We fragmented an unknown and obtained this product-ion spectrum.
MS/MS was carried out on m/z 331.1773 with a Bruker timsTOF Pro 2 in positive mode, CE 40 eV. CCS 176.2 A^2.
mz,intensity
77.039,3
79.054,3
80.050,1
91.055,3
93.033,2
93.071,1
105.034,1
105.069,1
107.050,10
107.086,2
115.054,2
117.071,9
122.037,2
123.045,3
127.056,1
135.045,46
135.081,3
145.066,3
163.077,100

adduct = [M+H]+
formula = C17H22N4O3
smiles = COC1CN(Cc2cccc3c2OCCCO3)CC1c1c[nH]nn1
